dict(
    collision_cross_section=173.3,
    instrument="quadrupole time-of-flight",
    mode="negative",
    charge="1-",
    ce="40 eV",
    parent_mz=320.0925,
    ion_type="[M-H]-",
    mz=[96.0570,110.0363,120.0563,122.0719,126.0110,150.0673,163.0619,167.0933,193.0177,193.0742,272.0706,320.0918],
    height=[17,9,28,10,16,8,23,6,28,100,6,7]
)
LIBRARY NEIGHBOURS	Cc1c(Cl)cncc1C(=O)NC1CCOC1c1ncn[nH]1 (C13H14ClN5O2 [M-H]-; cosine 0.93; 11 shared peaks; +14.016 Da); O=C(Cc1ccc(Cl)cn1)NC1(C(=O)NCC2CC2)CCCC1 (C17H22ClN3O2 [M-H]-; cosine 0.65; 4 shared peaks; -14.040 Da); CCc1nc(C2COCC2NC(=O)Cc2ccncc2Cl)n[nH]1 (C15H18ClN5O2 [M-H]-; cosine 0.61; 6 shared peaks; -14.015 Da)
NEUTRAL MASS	321.0993
FORMULA	C14H16ClN5O2
GROUPS	amide, pyridine, aryl chloride
SMILES	c1ncc(Cl)c(C)c1C(=O)NC1CCOC1c1nc(C)n[nH]1
